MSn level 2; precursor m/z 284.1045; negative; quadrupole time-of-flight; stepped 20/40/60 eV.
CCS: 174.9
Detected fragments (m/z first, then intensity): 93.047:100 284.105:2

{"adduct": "[M-H]-", "formula": "C15H15N3O3", "smiles": "O=C(NCc1ccc2c(c1)OCCO2)Nc1ccncc1"}
